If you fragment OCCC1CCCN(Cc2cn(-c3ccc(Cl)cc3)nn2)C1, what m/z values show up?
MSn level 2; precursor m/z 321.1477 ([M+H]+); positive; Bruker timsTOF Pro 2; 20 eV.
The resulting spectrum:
Big peaks, >30%: 142.123 [C8H16NO+]	293.142	321.148 [C16H22ClN4O+]
Mid-size peaks, 5-30%: 164.027
Small peaks, <5%: 156.139	166.123
